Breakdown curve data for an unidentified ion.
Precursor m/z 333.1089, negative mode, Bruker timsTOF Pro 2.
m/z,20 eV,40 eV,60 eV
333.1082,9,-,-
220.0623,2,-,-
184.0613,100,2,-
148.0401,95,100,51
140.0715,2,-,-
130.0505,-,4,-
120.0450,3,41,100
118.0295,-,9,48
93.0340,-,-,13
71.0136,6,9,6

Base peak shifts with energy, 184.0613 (C8H10NO4-) first, then 120.0450 (C7H6NO-) at the top of the ramp.
1. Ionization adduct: [M-H]-
2. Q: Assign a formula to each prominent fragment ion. 184.0613 C8H10NO4-, 148.0401 C8H6NO2-, 120.0450 C7H6NO-, 118.0295 C7H4NO-, 93.0340 C6H5O-
3. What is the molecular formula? C16H18N2O6
4. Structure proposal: O=C(O)C1COCCN1C(=O)CCN1C(=O)COc2ccccc21
